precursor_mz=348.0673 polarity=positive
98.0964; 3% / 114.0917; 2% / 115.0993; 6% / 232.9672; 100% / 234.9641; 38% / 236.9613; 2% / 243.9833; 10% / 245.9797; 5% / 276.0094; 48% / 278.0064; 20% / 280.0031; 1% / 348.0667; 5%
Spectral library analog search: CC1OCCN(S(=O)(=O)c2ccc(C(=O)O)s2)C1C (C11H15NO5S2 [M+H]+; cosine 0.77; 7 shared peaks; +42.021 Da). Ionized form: [M+H]+. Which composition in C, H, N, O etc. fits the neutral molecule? C14H18ClNO5S. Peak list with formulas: 276.0094 C10H11ClNO4S+; 243.9833 C9H7ClNO3S+; 232.9672 C8H6ClO4S+. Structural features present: ester, methoxy, sulfonamide, benzene ring, morpholine, aryl chloride. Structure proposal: COC(=O)c1cc(Cl)ccc1S(=O)(=O)N1CCOCC1(C)C. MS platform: Bruker timsTOF Pro 2. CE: 20 eV. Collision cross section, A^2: 169.3.
